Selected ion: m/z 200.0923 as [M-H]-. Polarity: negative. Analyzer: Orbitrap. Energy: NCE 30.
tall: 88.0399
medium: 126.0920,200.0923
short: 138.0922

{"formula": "C9H15NO4", "fragments": "126.0920 C7H12NO-; 88.0399 C3H6NO2-", "smiles": "C1CC(C(=O)NC(C)C(=O)O)CCO1"}
